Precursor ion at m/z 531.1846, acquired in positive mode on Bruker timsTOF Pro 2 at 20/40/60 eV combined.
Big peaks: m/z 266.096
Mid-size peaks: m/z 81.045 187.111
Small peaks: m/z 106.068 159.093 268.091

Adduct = [2M+H]+
Formula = C12H15N3O2S
Fragments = 266.096 C12H16N3O2S+, 81.045 C4H5N2+
Smiles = Cc1ccc(NCc2cc[nH]n2)cc1S(C)(=O)=O
Name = 3-methanesulfonyl-4-methyl-N-[(1H-pyrazol-3-yl)methyl]aniline
